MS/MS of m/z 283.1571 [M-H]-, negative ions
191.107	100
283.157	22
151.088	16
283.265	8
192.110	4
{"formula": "C16H20N4O", "smiles": "CC(C)(C)c1nn(Cc2cccnc2)c(O)c1CCC#N", "instrument": "Bruker timsTOF Pro 2", "collision_energy": "20 eV", "ccs": "172.8"}
